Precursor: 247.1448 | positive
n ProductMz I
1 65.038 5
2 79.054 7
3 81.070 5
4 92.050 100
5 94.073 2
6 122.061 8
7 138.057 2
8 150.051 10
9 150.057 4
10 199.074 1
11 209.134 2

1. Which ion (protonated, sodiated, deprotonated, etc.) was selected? [M+H-H2O]+
2. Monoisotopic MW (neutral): 264.1474
3. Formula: C14H20N2O3
4. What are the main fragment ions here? 122.061 C7H8NO+, 92.050 C6H6N+, 79.054 C6H7+
5. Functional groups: amide; alcohol; methoxy; pyridine; pyrrolidine
6. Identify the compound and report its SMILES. COc1cc(C)cnc1C(=O)N1CCC(O)C1(C)C
7. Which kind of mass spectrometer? Bruker timsTOF Pro 2
8. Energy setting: 40 eV
9. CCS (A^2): 160.7
